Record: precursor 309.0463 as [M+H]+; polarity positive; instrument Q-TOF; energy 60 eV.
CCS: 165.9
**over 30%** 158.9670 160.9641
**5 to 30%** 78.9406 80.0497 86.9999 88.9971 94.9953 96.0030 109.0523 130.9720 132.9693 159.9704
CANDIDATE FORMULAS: C14H13ClN2O2S (+1.3 ppm), C11H11ClF6O (-4.0 ppm), C12H4N8O3 (-5.2 ppm), C20H8N2S (-5.8 ppm); 87 CHNOPSFCl formulas within 10 ppm
FORMULA: C14H13ClN2O2S
FRAGMENTS: 158.9670 C6H4ClOS+, 130.9720 C5H4ClS+, 96.0030 C5H4S+, 94.9953 C5H3S+, 80.0497 C5H6N+
SMILES: Cc1cnc2c(c1)N(C(=O)c1scc(C)c1Cl)CCO2
